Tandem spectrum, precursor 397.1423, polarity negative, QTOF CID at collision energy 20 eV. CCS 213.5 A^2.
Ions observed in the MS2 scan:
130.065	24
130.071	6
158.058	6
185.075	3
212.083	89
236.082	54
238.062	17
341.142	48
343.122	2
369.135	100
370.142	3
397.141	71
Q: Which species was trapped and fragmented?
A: [M-H]-
Q: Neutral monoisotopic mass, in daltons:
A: 398.1491
Q: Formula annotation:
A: C22H18N6O2
Q: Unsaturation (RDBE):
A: 17
Q: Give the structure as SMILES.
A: n1cc(NC(=O)c2cn(-c3cccc(C)c3)nn2)ccc1NC(=O)c1ccccc1
